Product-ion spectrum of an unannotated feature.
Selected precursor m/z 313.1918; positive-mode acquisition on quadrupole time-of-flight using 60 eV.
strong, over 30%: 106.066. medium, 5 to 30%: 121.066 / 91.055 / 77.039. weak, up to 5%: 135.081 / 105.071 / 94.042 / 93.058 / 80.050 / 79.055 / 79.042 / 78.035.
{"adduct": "[M+H]+", "formula": "C19H24N2O2", "smiles": "COc1ccc(C(C)C(C)NC(=O)CCc2ccncc2)cc1"}
